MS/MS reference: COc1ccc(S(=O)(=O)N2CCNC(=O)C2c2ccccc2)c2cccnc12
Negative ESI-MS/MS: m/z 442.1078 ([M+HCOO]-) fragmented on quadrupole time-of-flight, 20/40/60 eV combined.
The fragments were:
143.037 33
158.061 76
159.057 3
222.023 100
